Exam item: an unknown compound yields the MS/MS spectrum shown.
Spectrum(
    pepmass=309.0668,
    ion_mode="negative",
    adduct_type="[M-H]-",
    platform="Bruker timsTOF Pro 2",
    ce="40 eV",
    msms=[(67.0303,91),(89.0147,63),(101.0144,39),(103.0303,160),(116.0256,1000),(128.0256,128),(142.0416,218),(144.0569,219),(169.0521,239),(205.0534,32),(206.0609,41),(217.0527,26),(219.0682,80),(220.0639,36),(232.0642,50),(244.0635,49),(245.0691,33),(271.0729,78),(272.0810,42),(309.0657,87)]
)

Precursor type [M-H]-; M(neutral) = 309.0668 + 1.0073 = 310.0741 Da.
How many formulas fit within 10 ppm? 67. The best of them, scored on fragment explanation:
C12H11F5N2O2 0.0 ppm, 98%
C10H8F2N8O2 +0.8 ppm, 98%
C15H11ClN6 +2.3 ppm, 97%
C13H7FN8O +4.5 ppm, 95%
Tie-break: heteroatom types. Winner C15H11ClN6 (+2.3 ppm, RDBE 13); runner-up C12H11F5N2O2 needs more element kinds.
Identify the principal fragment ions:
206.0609 C12H6N4-, loss of C3H4ClN2
144.0569 C8H6N3-, loss of C7H4ClN3
142.0416 C8H4N3-, loss of C7H6ClN3
128.0256 C7H2N3-, loss of C8H8ClN3
116.0256 C6H2N3-, loss of C9H8ClN3
103.0303 C6H3N2-, loss of C9H7ClN4
101.0144 C6HN2-, loss of C9H9ClN4
89.0147 C5HN2-, loss of C10H9ClN4
67.0303 C3H3N2-, loss of C12H7ClN4
Bond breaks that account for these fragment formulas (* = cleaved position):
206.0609 *c1ccc(CNc2ncc(C#N)cc2*)cn1
144.0569 *c1ccc(-n2cccn2)nc1
142.0416 *c1ccc(-n2cccn2)nc1
128.0256 *CNc1ncc(C#N)cc1*
Correct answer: N#Cc1cnc(NCc2ccc(-n3cccn3)nc2)c(Cl)c1 with formula C15H11ClN6
